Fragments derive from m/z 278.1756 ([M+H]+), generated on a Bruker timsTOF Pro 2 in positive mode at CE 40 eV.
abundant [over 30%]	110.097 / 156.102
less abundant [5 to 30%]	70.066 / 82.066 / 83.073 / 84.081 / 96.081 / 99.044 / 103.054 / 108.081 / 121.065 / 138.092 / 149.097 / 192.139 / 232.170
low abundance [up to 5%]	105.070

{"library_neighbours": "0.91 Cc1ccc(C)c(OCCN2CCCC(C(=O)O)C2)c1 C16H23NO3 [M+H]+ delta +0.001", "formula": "C16H23NO3", "neutral_losses": "CH2O2 (formic acid (or H2O + CO)) to 232.170", "diagnostic_ions": "84.081 = tetrahydropyridinium (piperidine type)", "smiles": "C1(C(=O)O)CCCN(CCOc2cccc(CC)c2)C1"}
